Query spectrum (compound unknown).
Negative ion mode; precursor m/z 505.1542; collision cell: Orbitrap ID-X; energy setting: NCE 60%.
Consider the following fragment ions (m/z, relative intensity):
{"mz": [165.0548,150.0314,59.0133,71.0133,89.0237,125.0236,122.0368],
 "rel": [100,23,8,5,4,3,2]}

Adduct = [M+HCOO]-
Formula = C20H28O12
Smiles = COc1ccc(C(C)=O)c(OC2OC(COC3OCC(O)(CO)C3O)C(O)C(O)C2O)c1
Name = Apiopaeonoside
